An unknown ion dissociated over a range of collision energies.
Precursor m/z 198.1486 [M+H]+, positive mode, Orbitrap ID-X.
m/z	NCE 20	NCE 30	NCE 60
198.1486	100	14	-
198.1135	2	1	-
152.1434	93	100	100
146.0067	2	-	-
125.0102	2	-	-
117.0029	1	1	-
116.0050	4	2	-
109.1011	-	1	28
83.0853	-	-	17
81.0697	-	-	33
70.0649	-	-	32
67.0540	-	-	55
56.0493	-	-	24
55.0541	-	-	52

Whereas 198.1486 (C11H20NO2+) is the most intense fragment under gentle conditions, 152.1434 (C10H18N+) prevails under harsh ones.
formula: C11H19NO2
name: trans-4-Cyclohexyl-L-proline
smiles: O=C(O)C1CC(C2CCCCC2)CN1
